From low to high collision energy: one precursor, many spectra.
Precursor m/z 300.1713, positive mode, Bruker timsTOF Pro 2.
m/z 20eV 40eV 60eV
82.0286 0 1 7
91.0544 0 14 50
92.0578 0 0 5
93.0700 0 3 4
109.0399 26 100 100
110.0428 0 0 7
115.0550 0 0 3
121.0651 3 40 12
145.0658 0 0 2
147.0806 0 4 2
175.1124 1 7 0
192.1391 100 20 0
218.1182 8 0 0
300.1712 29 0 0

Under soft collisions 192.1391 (C12H18NO+) leads; under hard collisions 109.0399 (C5H5N2O+) leads.
adduct	[M+H]+
fragments	192.1391 C12H18NO+, 121.0651 C8H9O+, 109.0399 C5H5N2O+, 91.0544 C7H7+
formula	C17H21N3O2
smiles	COc1ccccc1CC1CCCN1C(=O)c1cn[nH]c1C
